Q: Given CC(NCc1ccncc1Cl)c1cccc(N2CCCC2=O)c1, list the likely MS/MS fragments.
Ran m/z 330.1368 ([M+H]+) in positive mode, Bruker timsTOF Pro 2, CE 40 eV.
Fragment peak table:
- Intense [>30%]: 170.097 188.108
- Moderate [5-30%]: 132.081 143.037 144.081
- Faint [<5%]: 114.011 118.065 120.082 130.066 145.087 160.077 160.113
